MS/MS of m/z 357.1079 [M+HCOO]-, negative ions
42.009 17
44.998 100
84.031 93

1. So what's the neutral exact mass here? 312.1102
2. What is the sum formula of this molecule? C12H17ClN6O2
3. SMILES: CCOc1cc(CNn2nnnc2N)cc(Cl)c1OCC
4. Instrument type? Orbitrap ID-X
5. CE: 60% (normalized)
